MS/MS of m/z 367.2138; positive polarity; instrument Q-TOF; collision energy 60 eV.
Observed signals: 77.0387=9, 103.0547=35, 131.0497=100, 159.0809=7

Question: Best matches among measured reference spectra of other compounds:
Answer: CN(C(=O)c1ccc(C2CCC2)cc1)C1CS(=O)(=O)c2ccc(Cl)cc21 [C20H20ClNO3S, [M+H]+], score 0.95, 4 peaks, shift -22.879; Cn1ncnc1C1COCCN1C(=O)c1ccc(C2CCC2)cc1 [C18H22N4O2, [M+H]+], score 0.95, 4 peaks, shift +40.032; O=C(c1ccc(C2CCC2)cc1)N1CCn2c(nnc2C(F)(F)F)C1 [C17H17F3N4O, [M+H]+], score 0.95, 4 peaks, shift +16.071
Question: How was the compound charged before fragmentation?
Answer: [M+H]+
Question: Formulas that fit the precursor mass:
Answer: C21H26N4O2 (+2.6 ppm), C21H34OS2 (+3.9 ppm), C16H27ClN8 (+4.9 ppm), C14H23FN10O (+6.8 ppm); 41 CHNOPSFCl formulas within 10 ppm
Question: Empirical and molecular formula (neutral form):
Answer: C21H26N4O2
Question: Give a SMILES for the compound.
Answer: COc1ccnc(NC2CCN(C(=O)c3ccc(C4CCC4)cc3)CC2)n1
